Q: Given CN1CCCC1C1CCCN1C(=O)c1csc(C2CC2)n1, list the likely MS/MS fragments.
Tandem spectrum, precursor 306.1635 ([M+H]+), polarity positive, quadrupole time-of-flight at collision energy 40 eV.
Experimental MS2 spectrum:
306.1633,16.3% 263.1217,9.5% 181.1342,7.4% 181.0437,18.4% 169.0439,8.4% 152.0171,100.0% 138.1282,15.7% 124.1125,7.6% 110.0966,7.1% 95.0855,17.7% 84.0807,14.8% 79.0543,19.4%
